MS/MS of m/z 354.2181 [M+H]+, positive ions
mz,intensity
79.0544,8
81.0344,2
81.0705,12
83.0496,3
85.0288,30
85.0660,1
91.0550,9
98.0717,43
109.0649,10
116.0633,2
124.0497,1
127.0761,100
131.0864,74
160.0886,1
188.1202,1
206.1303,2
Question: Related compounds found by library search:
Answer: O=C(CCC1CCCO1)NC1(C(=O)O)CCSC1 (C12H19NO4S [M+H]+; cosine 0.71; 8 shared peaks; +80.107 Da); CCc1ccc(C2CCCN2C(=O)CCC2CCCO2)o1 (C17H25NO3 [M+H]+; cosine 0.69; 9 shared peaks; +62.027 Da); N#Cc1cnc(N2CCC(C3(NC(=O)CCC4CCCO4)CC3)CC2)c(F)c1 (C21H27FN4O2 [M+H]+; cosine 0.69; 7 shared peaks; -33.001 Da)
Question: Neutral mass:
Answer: 353.2103
Question: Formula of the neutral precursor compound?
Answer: C21H27N3O2
Question: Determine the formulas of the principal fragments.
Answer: 131.0864 C10H11+; 127.0761 C7H11O2+; 98.0717 C4H8N3+
Question: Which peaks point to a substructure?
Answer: 91.0550 = benzyl/tropylium
Question: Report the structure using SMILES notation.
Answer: Cc1cnn(C2CCCc3ccccc32)c1NC(=O)CCC1CCCO1
Question: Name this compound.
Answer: N-[4-methyl-1-(1,2,3,4-tetrahydronaphthalen-1-yl)-1H-pyrazol-5-yl]-3-(oxolan-2-yl)propanamide
Question: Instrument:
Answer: Bruker timsTOF Pro 2
Question: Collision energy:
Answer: 40 eV
Question: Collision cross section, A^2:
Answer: 186.3
